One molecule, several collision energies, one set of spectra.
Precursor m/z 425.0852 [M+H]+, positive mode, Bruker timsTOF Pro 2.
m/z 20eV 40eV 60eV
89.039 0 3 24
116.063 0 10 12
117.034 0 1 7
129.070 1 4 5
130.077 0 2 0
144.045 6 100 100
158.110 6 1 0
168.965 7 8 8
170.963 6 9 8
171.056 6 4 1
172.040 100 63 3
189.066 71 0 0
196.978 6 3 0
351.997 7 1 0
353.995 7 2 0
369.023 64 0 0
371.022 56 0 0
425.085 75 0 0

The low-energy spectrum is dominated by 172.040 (C10H6NO2+), the high-energy spectrum by 144.045 (C9H6NO+).
Which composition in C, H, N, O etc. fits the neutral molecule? C22H21BrN2O2. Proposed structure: O=C(NC(Cc1cccc(Br)c1)CC1CC1)c1cc2ccccc2c(=O)[nH]1. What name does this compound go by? N-[1-(3-bromophenyl)-3-cyclopropylpropan-2-yl]-1-oxo-1,2-dihydroisoquinoline-3-carboxamide.
